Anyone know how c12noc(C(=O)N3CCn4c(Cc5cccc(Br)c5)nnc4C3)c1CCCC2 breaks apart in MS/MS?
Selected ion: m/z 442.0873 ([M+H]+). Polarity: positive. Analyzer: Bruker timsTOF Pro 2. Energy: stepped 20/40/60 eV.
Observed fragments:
idx,m/z,相対強度,帰属
1,150.0556,93,C8H8NO2+
2,165.1029,67,C9H13N2O+
3,168.9654,149,C7H6Br+
4,193.0979,69,C10H13N2O2+
5,249.9982,127,C10H9BrN3+
6,291.0247,101,C12H12BrN4+
7,442.0885,999,C20H21BrN5O2+
Ion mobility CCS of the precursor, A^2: 204.8
